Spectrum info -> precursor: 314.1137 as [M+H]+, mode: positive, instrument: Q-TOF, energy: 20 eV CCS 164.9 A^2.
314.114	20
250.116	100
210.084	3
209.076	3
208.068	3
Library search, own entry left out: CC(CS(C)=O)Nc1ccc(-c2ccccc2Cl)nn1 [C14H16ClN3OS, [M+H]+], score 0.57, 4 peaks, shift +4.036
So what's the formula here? C14H17F2N3OS
Substructures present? benzene ring, pyrimidine
Molecular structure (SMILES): CC(CS(C)=O)N(C)c1nc(C(F)F)nc2ccccc12
